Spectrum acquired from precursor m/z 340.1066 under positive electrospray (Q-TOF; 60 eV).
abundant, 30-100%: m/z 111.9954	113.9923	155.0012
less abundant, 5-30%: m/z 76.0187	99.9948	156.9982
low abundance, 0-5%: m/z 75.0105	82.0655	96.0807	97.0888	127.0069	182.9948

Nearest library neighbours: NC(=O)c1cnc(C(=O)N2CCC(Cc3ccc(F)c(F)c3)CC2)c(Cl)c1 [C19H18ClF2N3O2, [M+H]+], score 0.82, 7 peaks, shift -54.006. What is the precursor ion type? [M+H]+. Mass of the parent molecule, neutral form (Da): 339.0986. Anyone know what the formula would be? C15H18ClN3O4. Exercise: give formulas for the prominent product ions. 155.0012 C6H4ClN2O+; 111.9954 C5H3ClN+; 76.0187 C5H2N+. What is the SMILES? COC(=O)C1CCN(C(=O)c2ncc(C(N)=O)cc2Cl)CC1C.
